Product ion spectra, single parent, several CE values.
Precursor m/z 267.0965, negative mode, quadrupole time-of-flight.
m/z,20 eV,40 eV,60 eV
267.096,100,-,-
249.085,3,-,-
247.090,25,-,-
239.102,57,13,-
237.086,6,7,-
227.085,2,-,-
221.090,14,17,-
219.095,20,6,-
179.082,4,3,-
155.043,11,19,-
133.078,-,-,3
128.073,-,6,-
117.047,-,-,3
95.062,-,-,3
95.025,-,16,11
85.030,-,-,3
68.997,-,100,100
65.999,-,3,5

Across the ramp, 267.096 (C10H14F3N2O3-) is the base peak at the low end and 68.997 (CF3-) at the high end.
{"adduct": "[M-H]-", "formula": "C10H15F3N2O3", "smiles": "O=C(CN1CCCCC(O)C1=O)NCC(F)(F)F"}
